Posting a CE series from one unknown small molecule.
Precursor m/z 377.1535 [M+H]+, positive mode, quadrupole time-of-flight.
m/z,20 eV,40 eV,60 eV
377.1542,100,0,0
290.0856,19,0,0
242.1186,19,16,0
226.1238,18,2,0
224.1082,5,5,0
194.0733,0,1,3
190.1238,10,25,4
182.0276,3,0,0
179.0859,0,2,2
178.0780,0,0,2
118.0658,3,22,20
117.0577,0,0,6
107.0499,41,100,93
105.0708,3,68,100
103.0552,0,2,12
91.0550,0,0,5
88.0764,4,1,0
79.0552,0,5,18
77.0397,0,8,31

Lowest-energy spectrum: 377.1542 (C19H25N2O4S+) on top. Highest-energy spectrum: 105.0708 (C8H9+) on top.
formula: C19H24N2O4S
smiles: O=S(=O)(Cc1ccccc1CNCc1cccc(O)c1)N1CCOCC1
